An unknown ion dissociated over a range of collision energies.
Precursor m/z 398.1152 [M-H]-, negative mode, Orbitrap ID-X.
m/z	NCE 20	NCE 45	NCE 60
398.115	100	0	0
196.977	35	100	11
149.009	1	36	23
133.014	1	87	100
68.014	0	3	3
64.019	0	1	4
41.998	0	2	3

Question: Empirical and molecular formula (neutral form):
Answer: C18H20F3N3O2S
Question: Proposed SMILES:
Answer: Cc1ccc2c(c1)C1CN(C)CCC1N2S(=O)(=O)c1c[nH]c(C(F)(F)F)c1
